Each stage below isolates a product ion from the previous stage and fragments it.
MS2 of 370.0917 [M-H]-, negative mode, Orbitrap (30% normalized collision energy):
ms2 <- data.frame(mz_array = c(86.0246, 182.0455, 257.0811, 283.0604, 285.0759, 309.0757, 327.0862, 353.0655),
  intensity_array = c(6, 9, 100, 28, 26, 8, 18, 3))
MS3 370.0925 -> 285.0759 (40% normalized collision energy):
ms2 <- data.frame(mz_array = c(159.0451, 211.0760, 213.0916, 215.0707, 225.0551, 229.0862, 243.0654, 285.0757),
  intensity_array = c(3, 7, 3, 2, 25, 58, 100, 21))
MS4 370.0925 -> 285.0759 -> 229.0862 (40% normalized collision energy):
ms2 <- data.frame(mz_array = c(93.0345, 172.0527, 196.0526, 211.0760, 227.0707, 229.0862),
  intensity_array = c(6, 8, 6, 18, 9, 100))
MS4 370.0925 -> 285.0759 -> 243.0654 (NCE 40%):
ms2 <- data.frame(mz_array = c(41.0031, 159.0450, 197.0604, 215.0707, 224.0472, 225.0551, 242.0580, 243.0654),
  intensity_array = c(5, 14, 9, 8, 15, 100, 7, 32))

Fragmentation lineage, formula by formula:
C19H16NO7- -(C3H3NO2)-> C16H13O5- -(C2O2)-> C14H13O3-
C19H16NO7- -(C3H3NO2)-> C16H13O5- -(C2H2O)-> C14H11O4-
{"formula": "C19H17NO7", "class": "Phenylpropanoids and polyketides > Tetracyclines", "smiles": "NC(=O)C1=C(O)C2(O)C(=O)C3=C(O)c4c(O)cccc4CC3CC2CC1=O", "name": "Incyclinide"}
